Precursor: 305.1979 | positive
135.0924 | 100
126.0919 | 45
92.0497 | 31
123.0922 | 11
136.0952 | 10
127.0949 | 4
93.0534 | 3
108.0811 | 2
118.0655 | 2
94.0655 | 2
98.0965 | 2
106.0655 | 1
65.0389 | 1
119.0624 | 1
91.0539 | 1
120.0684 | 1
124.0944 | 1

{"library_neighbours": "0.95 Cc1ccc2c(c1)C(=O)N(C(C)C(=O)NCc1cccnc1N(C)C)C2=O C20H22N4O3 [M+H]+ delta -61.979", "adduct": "[M+H]+", "formula": "C16H24N4O2", "groups": "amide, lactam, pyridine", "smiles": "CCC(C(=O)NCc1cccnc1N(C)C)N1CCCC1=O", "instrument": "Bruker timsTOF Pro 2", "collision_energy": "40 eV", "ccs": "170.4"}
